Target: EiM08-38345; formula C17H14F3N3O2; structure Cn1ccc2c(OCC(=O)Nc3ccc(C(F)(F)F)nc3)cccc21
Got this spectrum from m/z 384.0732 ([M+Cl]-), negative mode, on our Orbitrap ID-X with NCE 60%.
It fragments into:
- dominant [30-100%]: 146.0604
- intermediate [5-30%]: 131.0369, 161.0323, 162.0164, 201.0272, 275.0661, 290.0901 [C15H11F3N3-]
- minor [0-5%]: 146.0218 [C6H3F3N-]
